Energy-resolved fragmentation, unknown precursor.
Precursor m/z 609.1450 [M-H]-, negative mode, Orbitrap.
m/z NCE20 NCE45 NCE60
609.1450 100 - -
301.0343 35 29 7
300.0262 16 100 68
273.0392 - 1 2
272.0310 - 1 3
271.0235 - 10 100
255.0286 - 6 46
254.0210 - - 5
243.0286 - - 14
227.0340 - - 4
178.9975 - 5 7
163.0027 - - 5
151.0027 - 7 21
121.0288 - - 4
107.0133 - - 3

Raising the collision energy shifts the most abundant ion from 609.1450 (C27H29O16-) to 271.0235 (C14H7O6-).
Q: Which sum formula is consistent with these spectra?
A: C27H30O16
Q: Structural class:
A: Phenylpropanoids and polyketides > Flavonoids > Flavonoid glycosides
Q: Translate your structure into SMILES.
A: CC1OC(OCC2OC(Oc3c(-c4ccc(O)c(O)c4)oc4cc(O)cc(O)c4c3=O)C(O)C(O)C2O)C(O)C(O)C1O
Q: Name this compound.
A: RUTIN
Q: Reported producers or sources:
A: Hypericum perforatum, Styphnolobium japonicum, Vitis vinifera and others
